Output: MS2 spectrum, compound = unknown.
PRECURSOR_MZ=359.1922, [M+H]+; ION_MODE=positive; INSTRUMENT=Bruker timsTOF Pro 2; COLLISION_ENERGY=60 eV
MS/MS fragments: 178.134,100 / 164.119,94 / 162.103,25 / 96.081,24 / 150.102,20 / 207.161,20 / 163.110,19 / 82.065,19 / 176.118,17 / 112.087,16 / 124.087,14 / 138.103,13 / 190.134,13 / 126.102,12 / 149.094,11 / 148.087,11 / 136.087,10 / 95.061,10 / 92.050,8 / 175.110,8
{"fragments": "178.134 C10H16N3+, 164.119 C9H14N3+, 162.103 C9H12N3+", "formula": "C14H21F3N8", "smiles": "CC(C)c1nc(C2CCCCN2Cc2nnnn2CC(F)(F)F)n[nH]1"}
